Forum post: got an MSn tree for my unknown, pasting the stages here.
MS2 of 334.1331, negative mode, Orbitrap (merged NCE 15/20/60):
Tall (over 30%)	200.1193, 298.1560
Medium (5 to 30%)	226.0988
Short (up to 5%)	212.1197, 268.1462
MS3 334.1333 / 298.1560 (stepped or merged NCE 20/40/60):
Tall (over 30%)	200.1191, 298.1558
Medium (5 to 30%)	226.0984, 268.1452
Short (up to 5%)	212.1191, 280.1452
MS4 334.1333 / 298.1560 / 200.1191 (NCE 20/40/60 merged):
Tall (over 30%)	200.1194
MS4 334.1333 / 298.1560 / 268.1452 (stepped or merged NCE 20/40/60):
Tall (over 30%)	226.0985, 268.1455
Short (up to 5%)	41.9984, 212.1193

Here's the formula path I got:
C17H21ClN3O2-, minus ClH gives C17H20N3O2-, minus C5H6O2 gives C12H14N3-
C17H21ClN3O2-, minus ClH gives C17H20N3O2-, minus CH2O gives C16H18N3O-
{"adduct": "[M+Cl]-", "formula": "C17H21N3O2", "smiles": "Cc1cc(C)c(-c2cc(NC(=O)C3CCOC3)n[nH]2)cc1C", "name": "N-[3-(2,4,5-trimethylphenyl)-1H-pyrazol-5-yl]oxolane-3-carboxamide"}
